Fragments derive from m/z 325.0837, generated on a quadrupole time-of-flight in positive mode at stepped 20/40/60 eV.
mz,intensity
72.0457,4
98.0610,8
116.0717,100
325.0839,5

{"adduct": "[M+H]+", "neutral_mass": "324.0755", "formula": "C12H15F3N2O3S", "rdbe": "5", "smiles": "CC(O)C(=O)NCCN=S(=O)(c1ccccc1)C(F)(F)F"}
